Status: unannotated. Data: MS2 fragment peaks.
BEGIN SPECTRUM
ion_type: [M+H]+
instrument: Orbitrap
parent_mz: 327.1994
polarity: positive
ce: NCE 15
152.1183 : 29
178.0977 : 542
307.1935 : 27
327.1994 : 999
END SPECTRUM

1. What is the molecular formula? C16H24F2N4O
2. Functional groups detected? urea; piperidine; imidazole
3. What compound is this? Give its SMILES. O=C(NCC1CCCCC1(F)F)N1CCC(c2cnc[nH]2)CC1
